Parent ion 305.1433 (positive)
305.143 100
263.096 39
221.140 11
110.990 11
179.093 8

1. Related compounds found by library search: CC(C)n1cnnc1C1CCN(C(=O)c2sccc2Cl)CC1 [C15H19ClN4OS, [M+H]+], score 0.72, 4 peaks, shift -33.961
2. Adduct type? [M+H]+
3. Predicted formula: C15H20N4OS
4. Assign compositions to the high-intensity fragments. 263.096 C12H15N4OS+; 221.140 C11H17N4O+; 110.990 C5H3OS+
5. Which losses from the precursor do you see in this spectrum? C3H6 (propene) to 263.096
6. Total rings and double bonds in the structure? 8
7. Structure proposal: CC(C)n1cnnc1C1CCN(C(=O)c2cccs2)CC1
8. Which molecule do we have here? 4-[4-(PROPAN-2-YL)-4H-1,2,4-TRIAZOL-3-YL]-1-(THIOPHENE-2-CARBONYL)PIPERIDINE
9. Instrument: Orbitrap ID-X
10. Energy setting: NCE 20%
